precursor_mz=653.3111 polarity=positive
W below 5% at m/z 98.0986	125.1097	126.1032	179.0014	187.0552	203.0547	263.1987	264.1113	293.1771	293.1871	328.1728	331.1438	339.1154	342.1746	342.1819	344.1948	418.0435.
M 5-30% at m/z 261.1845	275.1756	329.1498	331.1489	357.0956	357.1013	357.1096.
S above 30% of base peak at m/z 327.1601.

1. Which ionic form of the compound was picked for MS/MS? [2M+H]+
2. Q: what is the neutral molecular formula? C13H22N6O2S
3. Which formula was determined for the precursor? C26H45N12O4S2+
4. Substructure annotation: sulfonamide; pyrazole
5. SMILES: CCn1nc(C)c(S(=O)(=O)Nc2nc(C(C)C)nn2C)c1C
6. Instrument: Bruker timsTOF Pro 2
7. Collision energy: 20/40/60 eV combined
8. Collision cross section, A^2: 246.7
